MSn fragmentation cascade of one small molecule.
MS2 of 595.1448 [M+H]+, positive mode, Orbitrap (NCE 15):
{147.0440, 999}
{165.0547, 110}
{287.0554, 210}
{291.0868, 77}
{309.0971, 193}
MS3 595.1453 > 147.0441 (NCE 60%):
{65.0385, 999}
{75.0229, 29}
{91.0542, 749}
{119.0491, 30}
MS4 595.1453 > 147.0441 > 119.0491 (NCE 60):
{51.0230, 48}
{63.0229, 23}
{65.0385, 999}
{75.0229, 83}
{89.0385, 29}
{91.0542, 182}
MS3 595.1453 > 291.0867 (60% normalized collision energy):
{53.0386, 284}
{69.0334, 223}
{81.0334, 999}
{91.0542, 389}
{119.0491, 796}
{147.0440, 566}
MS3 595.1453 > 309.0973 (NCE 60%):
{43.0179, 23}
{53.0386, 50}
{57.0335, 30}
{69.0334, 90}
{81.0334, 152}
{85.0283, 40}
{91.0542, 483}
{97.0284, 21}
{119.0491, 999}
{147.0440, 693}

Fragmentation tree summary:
C30H27O13+ -(C21H20O11)-> C9H7O2+ -(CO)-> C8H7O+
C30H27O13+ -(C15H12O7)-> C15H15O6+
C30H27O13+ -(C15H10O6)-> C15H17O7+
{"formula": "C30H26O13", "class": "Flavonoids / Flavonoid glycosides", "np_class": "Shikimates and Phenylpropanoids / Flavonoids / Flavonols", "name": "Tiliroside", "smiles": "c12c(O)cc(O)cc1oc(-c1ccc(O)cc1)c(OC1OC(COC(=O)C=Cc3ccc(O)cc3)C(O)C(O)C1O)c2=O"}
